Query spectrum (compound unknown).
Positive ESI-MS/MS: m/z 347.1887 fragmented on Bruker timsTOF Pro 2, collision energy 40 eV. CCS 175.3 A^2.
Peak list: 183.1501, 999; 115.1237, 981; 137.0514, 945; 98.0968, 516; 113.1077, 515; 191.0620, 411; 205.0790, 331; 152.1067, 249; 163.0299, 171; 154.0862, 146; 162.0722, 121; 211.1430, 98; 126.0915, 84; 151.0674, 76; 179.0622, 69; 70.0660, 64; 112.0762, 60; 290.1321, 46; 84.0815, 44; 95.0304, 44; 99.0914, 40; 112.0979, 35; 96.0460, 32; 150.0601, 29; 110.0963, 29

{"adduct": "[M+H]+", "formula": "C18H23FN4O2", "smiles": "CC1CN(C(=O)CCCc2nc(-c3ccc(F)cc3)no2)CC(C)N1", "name": "1-(3,5-dimethylpiperazin-1-yl)-4-[3-(4-fluorophenyl)-1,2,4-oxadiazol-5-yl]butan-1-one"}
